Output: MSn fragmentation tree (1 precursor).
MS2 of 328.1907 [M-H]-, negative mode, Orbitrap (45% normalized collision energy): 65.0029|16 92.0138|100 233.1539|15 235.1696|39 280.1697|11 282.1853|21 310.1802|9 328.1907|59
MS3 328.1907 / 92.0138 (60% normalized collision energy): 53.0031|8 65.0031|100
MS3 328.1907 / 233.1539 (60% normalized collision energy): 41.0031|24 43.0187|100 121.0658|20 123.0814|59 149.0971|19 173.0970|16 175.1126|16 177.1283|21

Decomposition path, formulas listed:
C20H26NO3-, minus C15H24O2 gives C5H2NO-
C20H26NO3-, minus C5H5NO gives C15H21O2-
Provide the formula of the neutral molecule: C20H27NO3. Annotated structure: CC12CCC3C(CCC45OC4C(O)=C(C#N)CC35C)C1CCC2O. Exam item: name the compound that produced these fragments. Trilostane.
